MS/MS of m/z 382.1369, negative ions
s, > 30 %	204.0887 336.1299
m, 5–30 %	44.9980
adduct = [M+HCOO]-
neutral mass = 337.1386
candidate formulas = C14H19N5O5 (+0.2 ppm), C13H25FN3O2PS (-0.6 ppm), C15H23N5S2 (-2.3 ppm), C17H18F3N3O (-4.4 ppm), C12H24N3O6P (-4.7 ppm); 25 CHNOPSFCl formulas within 5 ppm
formula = C14H19N5O5
fragments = 336.1299 C14H18N5O5-; 204.0887 C9H10N5O-
smiles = OCC1OC(n2cnc3c(NC4CCOC4)ncnc32)C(O)C1O
name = Tecadenoson
instrument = Orbitrap ID-X
collision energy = 20% (normalized)
